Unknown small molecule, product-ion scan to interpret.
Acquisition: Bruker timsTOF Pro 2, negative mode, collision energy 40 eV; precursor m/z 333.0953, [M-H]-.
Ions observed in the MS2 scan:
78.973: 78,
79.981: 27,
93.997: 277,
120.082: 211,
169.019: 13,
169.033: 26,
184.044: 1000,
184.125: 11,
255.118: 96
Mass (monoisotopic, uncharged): 334.1021. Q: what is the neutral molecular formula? C13H22N2O4S2. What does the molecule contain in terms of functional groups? sulfonamide; benzene ring. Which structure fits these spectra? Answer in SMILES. CCc1ccc(S(=O)(=O)NCC(C)(C)NS(C)(=O)=O)cc1.
